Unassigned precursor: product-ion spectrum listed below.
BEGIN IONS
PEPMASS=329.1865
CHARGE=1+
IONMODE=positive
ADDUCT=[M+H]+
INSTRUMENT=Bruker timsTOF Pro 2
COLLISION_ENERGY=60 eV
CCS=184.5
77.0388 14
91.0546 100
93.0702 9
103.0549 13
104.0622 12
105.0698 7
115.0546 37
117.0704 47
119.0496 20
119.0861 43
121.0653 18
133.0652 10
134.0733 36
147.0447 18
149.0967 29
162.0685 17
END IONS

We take [M+H]+, so the intact neutral weighs 329.1865 - 1.0073 = 328.1792 Da.
Mass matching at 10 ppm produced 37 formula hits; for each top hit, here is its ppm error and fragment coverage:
C12H24N8OS -0.5 ppm, 100%
C19H24N2O3 +1.6 ppm, 100%
C13H25N6O2P +4.8 ppm, 100%
C12H21FN8O2 +6.3 ppm, 100%
Tie-break: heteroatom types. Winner C19H24N2O3 (+1.6 ppm, RDBE 9); runner-up C12H24N8OS needs more element kinds.
Top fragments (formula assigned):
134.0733 C9H10O+, loss of C10H15N2O2
119.0861 C9H11+, loss of C10H14N2O3
117.0704 C9H9+, loss of C10H16N2O3
115.0546 C9H7+, loss of C10H18N2O3
91.0546 C7H7+, loss of C12H18N2O3; benzyl/tropylium
Product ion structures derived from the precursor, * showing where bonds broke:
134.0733 *c1cc(*)c2c(c1)CC(C)O2
Candidate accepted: COc1cc(CNCc2noc3c2CCCC3)c2c(c1)CC(C)O2, C19H24N2O3.
